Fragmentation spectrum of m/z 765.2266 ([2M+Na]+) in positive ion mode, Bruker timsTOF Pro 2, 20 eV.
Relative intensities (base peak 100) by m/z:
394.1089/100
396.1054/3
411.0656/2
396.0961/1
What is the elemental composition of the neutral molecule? C20H21NO4S
Elemental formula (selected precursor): C40H42N2NaO8S2+
Assign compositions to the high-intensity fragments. 394.1089 C20H21NNaO4S+
